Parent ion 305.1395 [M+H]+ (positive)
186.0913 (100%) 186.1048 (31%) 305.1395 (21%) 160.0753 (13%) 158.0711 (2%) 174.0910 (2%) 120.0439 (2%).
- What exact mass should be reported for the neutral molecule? 304.1324
- Provide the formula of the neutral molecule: C18H16N4O
- MS2 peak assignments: 186.0913 C12H12NO+, 160.0753 C10H10NO+
- Common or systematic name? 6-[3-(1,3-Benzoxazol-2-yl)piperidin-1-yl]pyridine-3-carbonitrile
- Structure, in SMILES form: N#Cc1ccc(N2CCCC(c3nc4ccccc4o3)C2)nc1
- Which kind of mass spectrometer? Orbitrap ID-X
- Which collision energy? NCE 30
